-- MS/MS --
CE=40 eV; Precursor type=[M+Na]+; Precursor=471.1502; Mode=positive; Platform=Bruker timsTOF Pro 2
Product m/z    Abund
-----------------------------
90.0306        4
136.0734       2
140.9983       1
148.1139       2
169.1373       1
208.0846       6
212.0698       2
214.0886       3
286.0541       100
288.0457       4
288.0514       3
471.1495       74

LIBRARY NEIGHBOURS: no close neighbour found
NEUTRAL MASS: 448.1603
CANDIDATE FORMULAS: C21H28N4O3S2 (+1.6 ppm), C19H35Cl2FO4S (-1.6 ppm), C15H26FN8O3PS (+8.8 ppm), C28H23F3O2 (-9.0 ppm); 243 CHNOPSFCl formulas within 10 ppm
FORMULA: C21H28N4O3S2
FRAGMENTS: 286.0541 C10H17NNaO3S2+, 214.0886 C10H16NO2S+, 208.0846 C11H11N3Na+
SMILES: CCC(C)N(C(=O)CSc1nc(C2CC2)n(-c2ccccc2)n1)C1CCS(=O)(=O)C1
